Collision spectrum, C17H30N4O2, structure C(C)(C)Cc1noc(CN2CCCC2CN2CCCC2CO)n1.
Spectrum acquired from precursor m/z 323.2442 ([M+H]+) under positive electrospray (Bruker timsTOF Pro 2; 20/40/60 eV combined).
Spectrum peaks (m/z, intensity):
Abundant: 96.081 [C6H10N+]; 98.097 [C6H12N+]; 139.087 [C7H11N2O+]; 222.160 [C12H20N3O+]; 323.245 [C17H31N4O2+] | Less abundant: 84.081 [C5H10N+]; 114.091 [C6H12NO+]; 125.083; 127.087 [C6H11N2O+]; 138.103 [C7H12N3+]; 166.098 [C8H12N3O+]; 197.165 [C11H21N2O+] | Low abundance: 68.049 [C4H6N+]; 70.065 [C4H8N+]; 82.065 [C5H8N+]; 94.065 [C6H8N+]; 96.045 [C5H6NO+]; 110.060 [C6H8NO+]; 111.092 [C6H11N2+]; 194.166 [C11H20N3+]
CCS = 177.4
